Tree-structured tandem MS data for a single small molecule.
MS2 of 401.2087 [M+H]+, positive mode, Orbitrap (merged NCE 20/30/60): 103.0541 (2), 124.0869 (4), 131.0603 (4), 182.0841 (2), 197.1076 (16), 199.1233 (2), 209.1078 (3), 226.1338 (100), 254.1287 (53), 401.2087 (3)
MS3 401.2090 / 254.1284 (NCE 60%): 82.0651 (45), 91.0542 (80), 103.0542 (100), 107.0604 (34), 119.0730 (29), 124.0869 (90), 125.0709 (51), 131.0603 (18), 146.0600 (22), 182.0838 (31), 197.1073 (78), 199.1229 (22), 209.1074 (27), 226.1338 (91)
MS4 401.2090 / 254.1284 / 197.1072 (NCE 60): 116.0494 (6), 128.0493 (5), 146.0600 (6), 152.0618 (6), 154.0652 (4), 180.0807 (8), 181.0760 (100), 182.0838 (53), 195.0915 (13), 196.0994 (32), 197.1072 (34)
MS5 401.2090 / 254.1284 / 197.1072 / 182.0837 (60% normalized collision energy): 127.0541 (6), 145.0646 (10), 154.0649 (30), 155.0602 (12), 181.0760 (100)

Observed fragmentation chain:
C23H25N6O+, minus C8H9N3 gives C15H16N3O+, minus C2H3NO gives C13H13N2+, minus CH3 gives C12H10N2+
Formula: C23H24N6O
Smiles: Cc1cc(C)nc(NC(Cc2ccccc2)C(=O)NCc2nc3ccccc3[nH]2)n1
